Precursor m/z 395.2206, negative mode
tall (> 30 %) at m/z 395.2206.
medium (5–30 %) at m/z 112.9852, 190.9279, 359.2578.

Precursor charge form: [M-H]-. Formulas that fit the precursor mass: C21H28N6O2 (+1.3 ppm), C19H41O2PS2 (-1.7 ppm), C26H33FS (-2.1 ppm), C19H33N4O3P (-2.9 ppm), C23H34F2OS (-5.0 ppm); 30 CHNOPSFCl formulas within 5 ppm. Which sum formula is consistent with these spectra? C21H28N6O2. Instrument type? Orbitrap ID-X. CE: 20% (normalized).
